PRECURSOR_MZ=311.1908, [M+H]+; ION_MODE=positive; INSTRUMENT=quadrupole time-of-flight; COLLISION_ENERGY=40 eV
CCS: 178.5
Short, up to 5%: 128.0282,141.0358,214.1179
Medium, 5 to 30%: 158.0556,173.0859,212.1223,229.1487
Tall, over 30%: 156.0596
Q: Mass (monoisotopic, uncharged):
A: 310.1827
Q: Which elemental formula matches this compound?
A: C15H26N4OS
Q: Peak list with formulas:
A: 229.1487 C10H21N4S+; 212.1223 C10H18N3S+; 156.0596 C6H10N3S+
Q: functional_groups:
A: amide; thioether
Q: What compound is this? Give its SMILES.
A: CSc1nnc(CCCNC(=O)C2CCC2)n1CC(C)C
